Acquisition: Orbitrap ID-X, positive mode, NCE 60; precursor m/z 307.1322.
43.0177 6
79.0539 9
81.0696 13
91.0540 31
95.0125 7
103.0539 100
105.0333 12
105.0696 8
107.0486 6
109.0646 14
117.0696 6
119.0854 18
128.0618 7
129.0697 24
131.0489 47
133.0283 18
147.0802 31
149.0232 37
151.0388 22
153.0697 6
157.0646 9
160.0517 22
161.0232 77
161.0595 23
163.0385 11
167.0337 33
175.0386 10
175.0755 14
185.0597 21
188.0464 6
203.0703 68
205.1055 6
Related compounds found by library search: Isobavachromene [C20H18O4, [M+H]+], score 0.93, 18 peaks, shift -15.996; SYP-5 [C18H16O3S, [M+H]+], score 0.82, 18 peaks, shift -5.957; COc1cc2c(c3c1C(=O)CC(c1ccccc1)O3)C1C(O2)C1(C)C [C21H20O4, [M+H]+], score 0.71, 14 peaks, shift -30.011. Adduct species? [M+H]+. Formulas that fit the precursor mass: C20H18O3 (-2.2 ppm), C11H20FN4O3P (-2.6 ppm), C13H15FN6O2 (+2.8 ppm), C13H18N6OS (-4.4 ppm), C10H19ClF4N4 (+4.9 ppm); 21 CHNOPSFCl formulas within 5 ppm. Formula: C20H18O3. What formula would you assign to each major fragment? 203.0703 C12H11O3+; 161.0232 C9H5O3+; 147.0802 C10H11O+; 131.0489 C9H7O+; 103.0539 C8H7+. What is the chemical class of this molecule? Linear 1,3-diarylpropanoids / Chalcones and dihydrochalcones. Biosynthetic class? Shikimates and Phenylpropanoids / Flavonoids / Chalcones. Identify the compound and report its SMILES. CC1(C)C=Cc2c(ccc(C(=O)C=Cc3ccccc3)c2O)O1. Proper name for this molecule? lonchocarpin. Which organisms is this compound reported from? Pongamia pinnata, Lonchocarpus sericeus, Lonchocarpus guatemalensis, Lonchocarpus cultratus.
